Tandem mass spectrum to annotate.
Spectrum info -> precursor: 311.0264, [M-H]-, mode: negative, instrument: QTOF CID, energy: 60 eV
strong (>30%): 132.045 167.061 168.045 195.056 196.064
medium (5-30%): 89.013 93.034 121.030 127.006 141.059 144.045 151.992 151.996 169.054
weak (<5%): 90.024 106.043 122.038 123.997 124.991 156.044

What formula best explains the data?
C13H13ClN2O3S
Canonical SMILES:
COc1cc(C)ccc1S(=O)(=O)Nc1ccc(Cl)cn1
